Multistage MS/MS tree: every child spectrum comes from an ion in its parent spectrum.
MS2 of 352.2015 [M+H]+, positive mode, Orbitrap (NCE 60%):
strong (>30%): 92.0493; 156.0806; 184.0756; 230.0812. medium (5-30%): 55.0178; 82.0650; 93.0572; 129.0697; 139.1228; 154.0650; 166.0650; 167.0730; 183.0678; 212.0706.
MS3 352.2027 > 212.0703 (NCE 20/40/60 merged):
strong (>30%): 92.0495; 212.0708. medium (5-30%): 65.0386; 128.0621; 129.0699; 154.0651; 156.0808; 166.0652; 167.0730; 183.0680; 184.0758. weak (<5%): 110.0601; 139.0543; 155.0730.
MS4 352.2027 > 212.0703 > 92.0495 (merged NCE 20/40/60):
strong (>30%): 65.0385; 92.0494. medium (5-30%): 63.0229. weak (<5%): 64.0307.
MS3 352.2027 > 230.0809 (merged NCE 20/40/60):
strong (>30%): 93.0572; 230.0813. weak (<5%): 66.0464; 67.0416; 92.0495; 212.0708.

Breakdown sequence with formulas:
C21H26N3O2+ -(C8H16N2)-> C13H10NO2+ -(C7H4O2)-> C6H6N+
So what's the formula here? C21H25N3O2
Structural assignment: O=C(c1cccc(OCc2cccnc2)c1)N1CCC2CNCC2CC1
